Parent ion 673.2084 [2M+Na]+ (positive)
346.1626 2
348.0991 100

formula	C14H19N3O4S
rdbe	7
instrument	Bruker timsTOF Pro 2
collision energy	20 eV
ccs	264.7
